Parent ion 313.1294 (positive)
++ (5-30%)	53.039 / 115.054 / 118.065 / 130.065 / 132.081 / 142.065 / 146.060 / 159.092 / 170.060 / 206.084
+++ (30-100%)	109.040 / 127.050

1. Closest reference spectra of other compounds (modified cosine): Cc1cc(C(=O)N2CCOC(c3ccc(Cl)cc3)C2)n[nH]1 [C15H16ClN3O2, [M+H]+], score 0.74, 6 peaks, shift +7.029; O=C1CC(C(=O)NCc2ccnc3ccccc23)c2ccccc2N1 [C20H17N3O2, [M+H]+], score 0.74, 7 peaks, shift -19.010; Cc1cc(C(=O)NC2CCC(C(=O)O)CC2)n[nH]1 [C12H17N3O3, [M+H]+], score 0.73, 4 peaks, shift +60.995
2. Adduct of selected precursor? [M+H]+
3. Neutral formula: C16H16N4O3
4. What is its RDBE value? 11
5. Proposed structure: Cc1cc(C(=O)NC(Cc2c[nH]c3ccccc23)C(=O)O)n[nH]1
6. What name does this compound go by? 3-(1H-indol-3-yl)-2-[(5-methyl-1H-pyrazol-3-yl)formamido]propanoic acid
7. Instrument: Orbitrap ID-X
8. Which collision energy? 60% (normalized)
